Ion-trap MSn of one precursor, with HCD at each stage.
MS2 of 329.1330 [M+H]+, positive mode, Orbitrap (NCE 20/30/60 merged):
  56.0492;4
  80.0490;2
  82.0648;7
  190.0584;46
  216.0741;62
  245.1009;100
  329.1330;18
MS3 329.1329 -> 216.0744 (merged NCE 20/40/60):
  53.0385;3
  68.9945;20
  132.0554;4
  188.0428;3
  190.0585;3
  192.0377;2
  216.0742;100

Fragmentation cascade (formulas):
C13H16F3N6O+ -(C4H7N3O)-> C9H9F3N3+
Q: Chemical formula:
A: C13H15F3N6O
Q: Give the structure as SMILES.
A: Cc1nnc(CN2CCN(c3ccc(C(F)(F)F)nn3)CC2)o1
